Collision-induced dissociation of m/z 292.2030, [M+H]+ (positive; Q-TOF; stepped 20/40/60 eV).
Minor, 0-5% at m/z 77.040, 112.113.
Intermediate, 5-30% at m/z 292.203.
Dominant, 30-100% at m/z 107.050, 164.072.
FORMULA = C16H25N3O2
GROUPS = amide; secondary amine; tertiary amine; benzene ring; piperidine
SMILES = c1(CNC2CCN(CC)CC2)ccc(OCC(N)=O)cc1
